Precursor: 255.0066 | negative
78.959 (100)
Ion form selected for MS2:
[M-H]-
State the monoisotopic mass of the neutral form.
256.0137
Formula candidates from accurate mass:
C7H5ClF4N4 (0.0 ppm), C10H9O6P (+0.8 ppm), C8H11F2O3PS (+1.6 ppm), C12H4F4O2 (-3.4 ppm); 17 CHNOPSFCl formulas within 5 ppm
Which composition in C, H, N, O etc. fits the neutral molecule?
C10H9O6P
Compound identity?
4-Methylumbelliferyl phosphate
Structure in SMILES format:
Cc1cc(=O)oc2cc(OP(=O)(O)O)ccc12
Instrument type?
Orbitrap ID-X
CE:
NCE 60
